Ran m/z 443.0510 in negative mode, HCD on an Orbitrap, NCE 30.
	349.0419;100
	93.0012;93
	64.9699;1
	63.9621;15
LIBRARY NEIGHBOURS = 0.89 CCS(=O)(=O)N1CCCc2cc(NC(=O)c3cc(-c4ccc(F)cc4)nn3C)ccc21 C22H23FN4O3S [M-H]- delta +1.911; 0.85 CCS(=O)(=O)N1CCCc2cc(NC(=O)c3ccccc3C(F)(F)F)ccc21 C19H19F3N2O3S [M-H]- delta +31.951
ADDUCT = [M-H]-
CANDIDATE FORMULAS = C18H21ClN2O5S2 (+0.5 ppm), C15H22ClO11P (-1.2 ppm), C16H17FN4O6S2 (+2.1 ppm), C25H14FO5P (+4.5 ppm); 196 CHNOPSFCl formulas within 5 ppm
FORMULA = C18H21ClN2O5S2
FRAGMENTS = 349.0419 C16H14ClN2O3S-; 93.0012 C2H5O2S-; 63.9621 O2S-
SMILES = CCS(=O)(=O)N1CCCc2cc(NS(=O)(=O)c3cc(Cl)ccc3OC)ccc21
